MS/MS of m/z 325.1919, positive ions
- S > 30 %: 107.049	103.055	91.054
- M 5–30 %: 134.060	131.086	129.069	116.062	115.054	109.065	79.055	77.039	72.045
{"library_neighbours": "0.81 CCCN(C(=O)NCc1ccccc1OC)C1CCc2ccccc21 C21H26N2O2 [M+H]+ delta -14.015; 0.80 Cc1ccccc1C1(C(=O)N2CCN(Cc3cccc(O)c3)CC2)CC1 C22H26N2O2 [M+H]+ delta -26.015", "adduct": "[M+H]+", "candidate_formulas": "C12H26ClFN6O (+1.7 ppm), C18H29O3P (-2.5 ppm), C20H24N2O2 (+2.6 ppm), C15H25ClN6 (+5.2 ppm), C13H29N2O5P (+9.9 ppm); 28 CHNOPSFCl formulas within 10 ppm", "formula": "C20H24N2O2", "rdbe": "10", "smiles": "CNC(=O)COc1ccccc1CNCC1(c2ccccc2)CC1", "instrument": "Bruker timsTOF Pro 2", "collision_energy": "60 eV", "ccs": "177.5"}
